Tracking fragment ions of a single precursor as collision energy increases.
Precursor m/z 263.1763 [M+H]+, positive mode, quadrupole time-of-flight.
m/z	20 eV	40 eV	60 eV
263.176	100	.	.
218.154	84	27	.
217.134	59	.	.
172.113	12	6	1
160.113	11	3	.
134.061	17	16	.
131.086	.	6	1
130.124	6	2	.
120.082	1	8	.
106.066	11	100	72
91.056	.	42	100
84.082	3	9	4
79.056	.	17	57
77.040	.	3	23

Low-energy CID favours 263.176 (C15H23N2O2+), whereas high-energy CID favours 91.056 (C7H7+).
Q: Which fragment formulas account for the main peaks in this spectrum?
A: 218.154 C14H20NO+; 217.134 C13H17N2O+; 172.113 C12H14N+; 160.113 C11H14N+; 134.061 C8H8NO+; 106.066 C7H8N+; 91.056 C7H7+; 79.056 C6H7+
Q: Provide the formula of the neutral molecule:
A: C15H22N2O2
Q: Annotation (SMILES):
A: CCOC1CCN(C(C(N)=O)c2ccccc2)CC1
